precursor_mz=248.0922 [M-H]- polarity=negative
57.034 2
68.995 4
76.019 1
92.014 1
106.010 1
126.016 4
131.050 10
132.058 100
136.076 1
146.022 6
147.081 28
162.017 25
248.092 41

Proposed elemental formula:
C13H15NO4
Give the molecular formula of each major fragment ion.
147.081 C10H11O-, 132.058 C9H8O-, 131.050 C9H7O-
Translate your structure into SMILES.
COc1ccc(C2C(C(=O)O)CC(=O)N2C)cc1
Instrument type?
Orbitrap ID-X
Energy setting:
stepped or merged NCE 20/30/60
